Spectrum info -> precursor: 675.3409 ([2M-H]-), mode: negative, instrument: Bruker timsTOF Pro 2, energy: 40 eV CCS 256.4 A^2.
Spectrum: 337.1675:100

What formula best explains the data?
C19H22N4O2
Determine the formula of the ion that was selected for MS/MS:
C38H43N8O4-
Annotate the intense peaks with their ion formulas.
337.1675 C19H21N4O2-
RDB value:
11
